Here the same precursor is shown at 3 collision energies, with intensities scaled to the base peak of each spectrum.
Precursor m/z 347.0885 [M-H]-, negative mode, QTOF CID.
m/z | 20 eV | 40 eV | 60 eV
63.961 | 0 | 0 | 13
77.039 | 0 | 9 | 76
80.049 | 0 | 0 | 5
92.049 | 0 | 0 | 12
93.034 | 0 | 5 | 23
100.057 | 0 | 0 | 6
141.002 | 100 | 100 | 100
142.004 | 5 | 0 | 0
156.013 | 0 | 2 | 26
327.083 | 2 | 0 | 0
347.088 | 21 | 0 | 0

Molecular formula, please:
C14H18F2N2O4S
SMILES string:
O=C(CNS(=O)(=O)c1ccccc1)N1CCC(F)(F)C(CO)C1
